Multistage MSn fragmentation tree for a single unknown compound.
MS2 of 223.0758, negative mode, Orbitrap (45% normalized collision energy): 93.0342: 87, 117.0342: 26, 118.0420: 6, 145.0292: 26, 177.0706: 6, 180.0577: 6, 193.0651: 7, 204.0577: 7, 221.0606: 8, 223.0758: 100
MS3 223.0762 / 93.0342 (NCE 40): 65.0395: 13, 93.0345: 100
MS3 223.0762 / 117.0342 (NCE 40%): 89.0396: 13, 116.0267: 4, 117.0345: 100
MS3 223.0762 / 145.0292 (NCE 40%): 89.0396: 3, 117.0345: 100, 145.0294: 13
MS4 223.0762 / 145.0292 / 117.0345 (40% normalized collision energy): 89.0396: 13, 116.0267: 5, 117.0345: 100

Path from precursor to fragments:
C15H11O2-, minus C9H6O gives C6H5O-
C15H11O2-, minus C7H6O gives C8H5O-
C15H11O2-, minus C6H6 gives C9H5O2-, minus CO gives C8H5O-
ADDUCT	[M-H]-
FORMULA	C15H12O2
CLASS	Linear 1,3-diarylpropanoids / Chalcones and dihydrochalcones
SMILES	O=C(C=Cc1ccc(O)cc1)c1ccccc1
NAME	4-Hydroxychalcone
